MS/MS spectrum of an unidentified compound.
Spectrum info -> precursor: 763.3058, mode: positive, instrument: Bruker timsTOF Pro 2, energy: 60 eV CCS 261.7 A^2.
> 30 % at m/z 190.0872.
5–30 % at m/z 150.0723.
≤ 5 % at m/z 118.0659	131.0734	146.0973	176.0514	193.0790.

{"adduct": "[2M+H]+", "formula": "C21H20FN3O3", "rdbe": "13", "groups": "amide; carbamate; benzene ring; indole; aryl fluoride", "smiles": "Cc1c(F)ccc2[nH]c(C(=O)NC(C)c3cccc(N4CCOC4=O)c3)cc12"}
